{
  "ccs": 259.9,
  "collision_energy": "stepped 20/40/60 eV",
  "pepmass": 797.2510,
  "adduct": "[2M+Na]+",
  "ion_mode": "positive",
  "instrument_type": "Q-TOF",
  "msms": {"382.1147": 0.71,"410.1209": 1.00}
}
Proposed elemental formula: C19H16F3N5O. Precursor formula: C38H32F6N10NaO2+. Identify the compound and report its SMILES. CC(C(=O)N1CCc2ccccc21)n1nnc(-c2cccc(C(F)(F)F)c2)n1.
